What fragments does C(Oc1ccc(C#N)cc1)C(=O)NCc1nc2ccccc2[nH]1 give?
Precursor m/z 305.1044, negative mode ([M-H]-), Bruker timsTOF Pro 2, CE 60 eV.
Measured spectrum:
90.036,19(C6H4N-) 117.046,58(C7H5N2-) 118.030,100(C7H4NO-) 130.053,2(C8H6N2-)
